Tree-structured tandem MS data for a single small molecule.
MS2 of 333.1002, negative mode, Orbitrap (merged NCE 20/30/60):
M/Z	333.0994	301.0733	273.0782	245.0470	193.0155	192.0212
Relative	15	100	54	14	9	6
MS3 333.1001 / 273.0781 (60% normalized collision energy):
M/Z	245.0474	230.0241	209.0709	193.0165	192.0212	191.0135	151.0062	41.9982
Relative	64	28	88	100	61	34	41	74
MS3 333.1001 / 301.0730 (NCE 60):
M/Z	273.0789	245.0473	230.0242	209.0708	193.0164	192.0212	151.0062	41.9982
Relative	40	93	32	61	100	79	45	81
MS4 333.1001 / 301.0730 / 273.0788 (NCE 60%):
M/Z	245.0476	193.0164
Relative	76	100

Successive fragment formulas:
C17H18ClN2O3-, minus C2H4O2 gives C15H14ClN2O-
C17H18ClN2O3-, minus CH4O gives C16H14ClN2O2-, minus CO gives C15H14ClN2O-
{"adduct": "[M-H]-", "formula": "C17H19ClN2O3", "smiles": "COC(=O)c1c(NC2CCCCC2)c2cccc(Cl)c2[nH]c1=O", "name": "METHYL 8-CHLORO-4-(CYCLOHEXYLAMINO)-2-OXO-1,2-DIHYDROQUINOLINE-3-CARBOXYLATE"}
